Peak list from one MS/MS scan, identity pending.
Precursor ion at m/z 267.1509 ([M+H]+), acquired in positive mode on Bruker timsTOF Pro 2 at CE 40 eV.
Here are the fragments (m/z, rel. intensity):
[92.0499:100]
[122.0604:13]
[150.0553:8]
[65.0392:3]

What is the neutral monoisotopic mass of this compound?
266.1431
Fragmentation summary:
150.0553 C8H8NO2+, 122.0604 C7H8NO+, 92.0499 C6H6N+
Based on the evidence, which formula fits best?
C14H19FN2O2
Detected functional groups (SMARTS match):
amide, methoxy, pyridine, piperidine
Structure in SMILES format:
COc1cc(C)cnc1C(=O)N1CCCC(C)(F)C1
Any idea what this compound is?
2-(3-fluoro-3-methylpiperidine-1-carbonyl)-3-methoxy-5-methylpyridine
